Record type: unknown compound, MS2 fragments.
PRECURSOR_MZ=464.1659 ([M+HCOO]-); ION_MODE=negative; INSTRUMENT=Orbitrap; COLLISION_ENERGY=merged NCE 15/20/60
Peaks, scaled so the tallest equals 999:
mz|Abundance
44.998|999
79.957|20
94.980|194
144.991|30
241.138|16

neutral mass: 419.1679
precursor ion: C22H27FN3O5S-
formula: C21H26FN3O3S
rdbe: 10
groups: amide, methoxy, benzene ring, thiazole, aryl fluoride
smiles: COc1ccc(-c2nc(C)c(C(=O)N(C)C3CCC(NC(C)=O)CC3)s2)c(F)c1
